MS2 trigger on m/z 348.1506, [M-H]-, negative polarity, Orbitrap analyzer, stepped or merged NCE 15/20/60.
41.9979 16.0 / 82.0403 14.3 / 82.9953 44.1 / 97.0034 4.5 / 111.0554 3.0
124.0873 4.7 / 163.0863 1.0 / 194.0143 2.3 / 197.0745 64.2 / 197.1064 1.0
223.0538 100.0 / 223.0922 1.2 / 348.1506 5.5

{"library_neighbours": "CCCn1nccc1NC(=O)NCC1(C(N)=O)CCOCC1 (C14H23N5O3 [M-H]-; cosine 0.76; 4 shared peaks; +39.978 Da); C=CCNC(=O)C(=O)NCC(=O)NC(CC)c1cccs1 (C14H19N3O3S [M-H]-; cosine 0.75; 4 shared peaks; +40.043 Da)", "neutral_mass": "349.1572", "formula": "C16H23N5O2S", "precursor_ion": "C16H22N5O2S-", "diagnostic_ions": "41.9979 = cyanate", "groups": "amide; urea; thiophene; pyrazole", "smiles": "CCCn1nccc1NC(=O)NC(CC)C(=O)NCc1cccs1"}
